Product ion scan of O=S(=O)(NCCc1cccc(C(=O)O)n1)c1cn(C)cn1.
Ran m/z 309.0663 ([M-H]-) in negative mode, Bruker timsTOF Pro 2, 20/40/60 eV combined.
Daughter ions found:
peakList = [
    (81.0453,58),
    (92.0496,330),
    (136.0398,166),
    (160.0182,425),
    (161.0017,113),
    (201.1138,93),
    (208.0723,38),
    (265.0765,999),
    (309.0645,51)
]
